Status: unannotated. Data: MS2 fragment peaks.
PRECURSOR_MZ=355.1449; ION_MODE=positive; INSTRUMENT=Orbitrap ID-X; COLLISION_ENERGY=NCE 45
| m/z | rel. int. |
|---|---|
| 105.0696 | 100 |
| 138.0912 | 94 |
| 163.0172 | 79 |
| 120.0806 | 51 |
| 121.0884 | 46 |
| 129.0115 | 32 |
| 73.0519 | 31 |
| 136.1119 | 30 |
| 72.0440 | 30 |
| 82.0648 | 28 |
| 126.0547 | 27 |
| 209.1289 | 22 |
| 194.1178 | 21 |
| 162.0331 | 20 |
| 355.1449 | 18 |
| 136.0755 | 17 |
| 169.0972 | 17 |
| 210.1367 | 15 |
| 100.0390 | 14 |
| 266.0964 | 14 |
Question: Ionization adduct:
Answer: [M+H]+
Question: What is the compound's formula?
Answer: C15H22N4O4S
Question: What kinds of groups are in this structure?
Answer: lactam, sulfonamide, piperidine, morpholine, pyrrolidine, imidazole
Question: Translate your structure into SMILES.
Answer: CN1CC2(CC3CCC(C2)N3S(=O)(=O)c2cn(C)cn2)OCC1=O
